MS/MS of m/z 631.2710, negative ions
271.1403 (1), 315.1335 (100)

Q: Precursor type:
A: [2M-H]-
Q: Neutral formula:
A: C15H19F3N2O2
Q: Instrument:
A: Bruker timsTOF Pro 2
Q: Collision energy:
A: 40 eV
Q: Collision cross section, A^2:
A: 250.9
